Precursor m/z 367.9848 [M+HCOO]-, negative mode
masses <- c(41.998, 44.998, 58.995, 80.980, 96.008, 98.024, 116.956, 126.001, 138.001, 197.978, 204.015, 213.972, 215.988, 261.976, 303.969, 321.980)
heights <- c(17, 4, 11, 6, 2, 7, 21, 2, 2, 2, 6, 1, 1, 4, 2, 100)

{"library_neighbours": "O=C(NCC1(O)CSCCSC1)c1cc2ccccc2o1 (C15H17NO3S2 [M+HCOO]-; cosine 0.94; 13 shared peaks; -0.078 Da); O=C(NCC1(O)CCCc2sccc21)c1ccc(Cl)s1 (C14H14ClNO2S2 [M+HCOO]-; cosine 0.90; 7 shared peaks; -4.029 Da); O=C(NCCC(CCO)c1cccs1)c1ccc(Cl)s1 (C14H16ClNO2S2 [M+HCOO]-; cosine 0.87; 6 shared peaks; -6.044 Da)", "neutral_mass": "322.9875", "formula": "C11H14ClNO2S3", "fragments": "321.980 C11H13ClNO2S3-, 116.956 C4H2ClS-, 98.024 C4H4NO2-, 58.995 C2H3S-, 41.998 CNO-", "diagnostic_ions": "41.998 = cyanate", "rdbe": "5", "groups": "amide; alcohol; thioether; thiophene; aryl chloride", "smiles": "O=C(NCC1(O)CSCCSC1)c1ccc(Cl)s1", "instrument": "Orbitrap ID-X", "collision_energy": "NCE 15/20/60 merged"}
